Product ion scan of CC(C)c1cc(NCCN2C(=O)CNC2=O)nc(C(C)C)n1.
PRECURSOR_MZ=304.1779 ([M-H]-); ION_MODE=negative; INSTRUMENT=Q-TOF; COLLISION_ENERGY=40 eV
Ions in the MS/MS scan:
m/e  Int.  Ion
97.039  0.07  C4H5N2O-
99.019  1.00  C3H3N2O2-
178.135  0.60  C10H16N3-
192.153  0.10
221.175  0.27  C12H21N4-
CCS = 198.1
